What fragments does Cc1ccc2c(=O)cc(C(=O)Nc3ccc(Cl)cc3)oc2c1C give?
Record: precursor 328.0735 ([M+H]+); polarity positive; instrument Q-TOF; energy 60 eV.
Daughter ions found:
mass/charge;Abund;ion
77.0389;81;C6H5+
79.0546;70;C6H7+
91.0546;28;
103.0546;48;
105.0705;100;
115.0549;9;C9H7+
117.0705;18;C9H9+
119.0859;15;
126.0110;10;C6H5ClN+
133.0652;29;C9H9O+
149.0598;13;
175.0760;22;C11H11O2+
